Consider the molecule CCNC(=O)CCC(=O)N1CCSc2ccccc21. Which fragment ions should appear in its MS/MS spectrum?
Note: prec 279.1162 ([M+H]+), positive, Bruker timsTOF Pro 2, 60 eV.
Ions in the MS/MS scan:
MID [5-30%] at m/z 164.055 150.037 136.035 132.082 128.072 122.007 117.059 109.014 109.011 106.029 105.070 100.041 91.056 82.030 78.035.
HIGH [30-100%] at m/z 150.001 136.022 124.022 100.076.
CCS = 245.5
